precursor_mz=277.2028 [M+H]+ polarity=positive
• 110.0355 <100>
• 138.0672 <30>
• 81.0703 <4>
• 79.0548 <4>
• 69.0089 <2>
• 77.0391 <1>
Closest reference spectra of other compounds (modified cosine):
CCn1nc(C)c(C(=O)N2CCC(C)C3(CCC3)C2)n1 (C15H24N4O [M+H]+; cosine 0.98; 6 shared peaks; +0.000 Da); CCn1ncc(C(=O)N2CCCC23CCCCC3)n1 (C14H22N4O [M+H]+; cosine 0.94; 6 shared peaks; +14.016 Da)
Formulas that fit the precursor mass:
C15H24N4O (+1.9 ppm), C12H25FN4O2 (-2.3 ppm), C15H32S2 (+3.6 ppm), C8H21FN10 (+7.4 ppm); 7 CHNOPSFCl formulas within 10 ppm
Formula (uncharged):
C15H24N4O
Q: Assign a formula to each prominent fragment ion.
138.0672 C6H8N3O+, 110.0355 C4H4N3O+, 81.0703 C6H9+, 79.0548 C6H7+
Proper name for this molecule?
4-(2-cyclopentylpyrrolidine-1-carbonyl)-2-ethyl-5-methyl-2H-1,2,3-triazole
Q: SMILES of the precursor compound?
CCn1nc(C)c(C(=O)N2CCCC2C2CCCC2)n1
MS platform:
Bruker timsTOF Pro 2
CE:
60 eV
CCS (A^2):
167.3
